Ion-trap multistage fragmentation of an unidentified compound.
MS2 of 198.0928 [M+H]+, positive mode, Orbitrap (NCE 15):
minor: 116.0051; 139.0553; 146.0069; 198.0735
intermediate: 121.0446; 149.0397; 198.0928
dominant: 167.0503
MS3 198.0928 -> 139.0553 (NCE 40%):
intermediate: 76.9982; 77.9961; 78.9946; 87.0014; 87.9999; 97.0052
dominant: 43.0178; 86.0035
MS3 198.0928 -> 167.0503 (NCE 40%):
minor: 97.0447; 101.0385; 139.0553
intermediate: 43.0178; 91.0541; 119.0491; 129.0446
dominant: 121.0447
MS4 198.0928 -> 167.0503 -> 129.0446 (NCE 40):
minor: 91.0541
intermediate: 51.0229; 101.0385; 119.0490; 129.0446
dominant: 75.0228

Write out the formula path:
C10H13FNO2+ -(C2H5NO)-> C8H8FO+
C10H13FNO2+ -(CH5N)-> C9H8FO2+
Formula: C10H12FNO2
Smiles: c1cc(F)ccc1C(C)(NC)C(=O)O
